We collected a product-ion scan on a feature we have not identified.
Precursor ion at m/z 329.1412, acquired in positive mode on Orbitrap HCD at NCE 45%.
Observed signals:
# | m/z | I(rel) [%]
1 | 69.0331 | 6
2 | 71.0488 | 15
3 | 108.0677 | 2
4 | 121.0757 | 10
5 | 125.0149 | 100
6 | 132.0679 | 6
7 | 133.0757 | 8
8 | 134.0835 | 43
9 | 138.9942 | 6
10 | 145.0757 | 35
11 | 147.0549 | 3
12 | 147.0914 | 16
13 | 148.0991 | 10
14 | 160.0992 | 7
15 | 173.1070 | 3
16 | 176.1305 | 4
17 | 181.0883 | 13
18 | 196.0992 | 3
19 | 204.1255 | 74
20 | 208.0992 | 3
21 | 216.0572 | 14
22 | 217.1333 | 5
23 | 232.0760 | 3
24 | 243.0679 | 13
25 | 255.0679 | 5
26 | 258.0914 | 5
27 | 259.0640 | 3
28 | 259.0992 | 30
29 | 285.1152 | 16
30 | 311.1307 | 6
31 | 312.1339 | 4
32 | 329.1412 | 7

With [M+H]+ as the ion type, we get M = 329.1412 - 1.0073 = 328.1339.
Candidates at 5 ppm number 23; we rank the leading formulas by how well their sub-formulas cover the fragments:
C19H21ClN2O -1.0 ppm, 98%
C18H21N2O2P -0.4 ppm, 97%
C12H18ClFN8 +3.7 ppm, 90%
Coverage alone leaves C19H21ClN2O and C18H21N2O2P tied. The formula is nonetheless C19H21ClN2O (-1.0 ppm, RDBE 10).
Assign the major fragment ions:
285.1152 C17H18ClN2+, loss of C2H4O
259.0992 C15H16ClN2+, loss of C4H6O
204.1255 C12H16N2O+, loss of C7H6Cl
147.0914 C9H11N2+, loss of C10H11ClO
145.0757 C9H9N2+, loss of C10H13ClO
134.0835 C8H10N2+, loss of C11H12ClO
125.0149 C7H6Cl+, loss of C12H16N2O; chlorobenzyl
Parts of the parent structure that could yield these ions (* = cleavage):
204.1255 *C(=O)c1cc(N)cc(N2CCC(*)CC2)c1
The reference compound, CC1CCN(c2cc(N)cc(C(=O)c3ccc(Cl)cc3)c2)CC1, has the formula C19H21ClN2O.
